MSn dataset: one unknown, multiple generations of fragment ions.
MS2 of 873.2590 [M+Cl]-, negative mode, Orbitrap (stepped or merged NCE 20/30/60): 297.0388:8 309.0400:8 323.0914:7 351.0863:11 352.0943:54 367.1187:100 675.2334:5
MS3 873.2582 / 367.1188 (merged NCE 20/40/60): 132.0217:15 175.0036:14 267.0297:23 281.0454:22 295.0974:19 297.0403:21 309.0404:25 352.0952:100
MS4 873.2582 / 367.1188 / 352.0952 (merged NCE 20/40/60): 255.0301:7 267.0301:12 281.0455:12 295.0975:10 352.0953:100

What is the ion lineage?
C39H50ClO20-, minus C18H31ClO14 gives C21H19O6-, minus CH3 gives C20H16O6-
FORMULA: C39H50O20
SMILES: COc1ccc(-c2oc3c(CC=C(C)C)c(OC4OC(CO)C(O)C(O)C4O)cc(O)c3c(=O)c2OC2OC(C)C(O)C(OC3OC(CO)C(O)C(O)C3O)C2O)cc1
NAME: Epimedin A1
MAIN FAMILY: Berberidaceae
